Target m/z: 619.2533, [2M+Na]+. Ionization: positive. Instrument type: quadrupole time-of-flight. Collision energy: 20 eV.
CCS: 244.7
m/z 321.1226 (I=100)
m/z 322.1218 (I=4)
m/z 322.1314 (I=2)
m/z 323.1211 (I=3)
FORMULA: C17H18N2O3
